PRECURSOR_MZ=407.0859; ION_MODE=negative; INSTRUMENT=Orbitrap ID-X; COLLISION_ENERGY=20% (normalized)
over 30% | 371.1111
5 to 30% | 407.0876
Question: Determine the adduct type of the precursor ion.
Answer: [M+Cl]-
Question: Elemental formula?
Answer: C16H19ClF2N4O2
Question: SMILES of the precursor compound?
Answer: Cn1c(CNC(=O)N2CCC(F)(F)C(CO)C2)nc2cccc(Cl)c21
